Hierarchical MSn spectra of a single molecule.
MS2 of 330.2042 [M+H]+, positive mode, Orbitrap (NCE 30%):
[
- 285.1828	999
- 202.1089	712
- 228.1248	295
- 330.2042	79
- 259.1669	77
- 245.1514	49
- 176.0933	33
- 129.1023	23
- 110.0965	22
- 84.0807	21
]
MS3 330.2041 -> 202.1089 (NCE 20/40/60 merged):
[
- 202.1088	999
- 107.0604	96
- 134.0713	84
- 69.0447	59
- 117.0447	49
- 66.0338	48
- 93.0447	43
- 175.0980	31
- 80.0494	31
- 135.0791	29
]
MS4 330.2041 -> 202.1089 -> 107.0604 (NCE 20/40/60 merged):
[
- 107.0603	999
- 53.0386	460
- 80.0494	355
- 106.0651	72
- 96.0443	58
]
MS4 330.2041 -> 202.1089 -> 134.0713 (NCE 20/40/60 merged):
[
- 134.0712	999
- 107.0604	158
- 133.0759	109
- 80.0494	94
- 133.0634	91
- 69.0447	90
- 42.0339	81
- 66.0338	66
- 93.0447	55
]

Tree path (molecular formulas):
C16H24N7O+ -(C6H12N2O)-> C10H12N5+ -(C4H5N3)-> C6H7N2+
C16H24N7O+ -(C6H12N2O)-> C10H12N5+ -(C3H4N2)-> C7H8N3+
Question: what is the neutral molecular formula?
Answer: C16H23N7O
Question: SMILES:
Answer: Cc1cc(-n2cccn2)nc(N2CCN(C(C)(C)C(N)=O)CC2)n1
